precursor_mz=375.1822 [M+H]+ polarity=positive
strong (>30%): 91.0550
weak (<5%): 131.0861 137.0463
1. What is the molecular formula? C22H22N4O2
2. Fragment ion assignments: 131.0861 C10H11+; 91.0550 C7H7+
3. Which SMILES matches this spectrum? O=c1c2cnn(Cc3ccccc3)c2ncn1CC(O)CCc1ccccc1
4. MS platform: Bruker timsTOF Pro 2
5. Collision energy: 40 eV
6. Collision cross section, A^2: 199.1
